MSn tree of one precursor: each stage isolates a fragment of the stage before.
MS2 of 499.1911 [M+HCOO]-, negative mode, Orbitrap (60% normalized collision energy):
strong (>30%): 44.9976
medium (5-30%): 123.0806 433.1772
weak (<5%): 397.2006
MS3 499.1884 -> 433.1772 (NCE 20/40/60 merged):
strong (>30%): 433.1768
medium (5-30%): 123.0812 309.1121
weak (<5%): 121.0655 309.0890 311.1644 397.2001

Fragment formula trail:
C25H33ClFO7- -(CH3FO2)-> C24H30ClO5-
1. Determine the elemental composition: C24H32ClFO5
2. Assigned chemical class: Steroids and steroid derivatives / Pregnane steroids
3. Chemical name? halcinonide
4. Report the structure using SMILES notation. CC1(C)OC2CC3C4CCC5=CC(=O)CCC5(C)C4(F)C(O)CC3(C)C2(C(=O)CCl)O1
